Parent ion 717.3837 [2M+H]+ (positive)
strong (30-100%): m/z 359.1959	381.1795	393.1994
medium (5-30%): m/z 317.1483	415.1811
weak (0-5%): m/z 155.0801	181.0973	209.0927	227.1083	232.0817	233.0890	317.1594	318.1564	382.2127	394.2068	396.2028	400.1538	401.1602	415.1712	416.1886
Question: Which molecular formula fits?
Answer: C20H26N2O4
Question: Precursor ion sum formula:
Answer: C40H53N4O8+
Question: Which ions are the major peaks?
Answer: 359.1959 C20H27N2O4+, 317.1483 C17H21N2O4+
Question: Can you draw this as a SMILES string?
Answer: Cc1ccc(C(C)C)c(OC(C)C(=O)N2CC(c3cc(CO)on3)C2)c1
Question: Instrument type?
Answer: Bruker timsTOF Pro 2
Question: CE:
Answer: stepped 20/40/60 eV
Question: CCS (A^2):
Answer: 267.0
